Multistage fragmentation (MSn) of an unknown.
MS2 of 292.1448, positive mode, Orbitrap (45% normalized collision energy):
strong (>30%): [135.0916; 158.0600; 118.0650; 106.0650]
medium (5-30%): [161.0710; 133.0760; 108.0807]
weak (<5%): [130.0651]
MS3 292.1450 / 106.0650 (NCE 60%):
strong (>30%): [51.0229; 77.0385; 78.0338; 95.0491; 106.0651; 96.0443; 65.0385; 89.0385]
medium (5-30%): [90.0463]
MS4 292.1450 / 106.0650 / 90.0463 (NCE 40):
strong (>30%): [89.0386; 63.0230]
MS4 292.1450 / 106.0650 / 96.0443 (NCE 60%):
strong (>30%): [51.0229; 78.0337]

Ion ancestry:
C18H18N3O+, minus C11H10N2O gives C7H8N+, minus H2N gives C7H6+
Precursor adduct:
[M+H]+
Which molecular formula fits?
C18H17N3O
Connectivity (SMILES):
Cc1cccc2cc(C(=O)N3CCc4ncccc4C3)[nH]c12
